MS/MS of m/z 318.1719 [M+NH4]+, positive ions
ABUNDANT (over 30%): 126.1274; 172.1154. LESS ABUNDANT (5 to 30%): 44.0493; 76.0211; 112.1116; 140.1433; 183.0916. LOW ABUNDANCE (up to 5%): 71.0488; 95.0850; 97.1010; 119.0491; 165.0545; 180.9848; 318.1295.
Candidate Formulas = C12H22F2O6 (-1.2 ppm), C16H17FN4O (-1.9 ppm), C11H17F5N4 (+2.5 ppm), C15H21FO5 (+2.6 ppm); 18 CHNOPSFCl formulas within 5 ppm
Formula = C16H17FN4O
Precursor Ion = C16H21FN5O+
Groups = benzene ring, pyrazole, aryl fluoride
Smiles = Cc1nnc(OC(C)C)c2nn(-c3ccccc3F)c(C)c12
Instrument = Orbitrap ID-X
Collision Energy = NCE 30
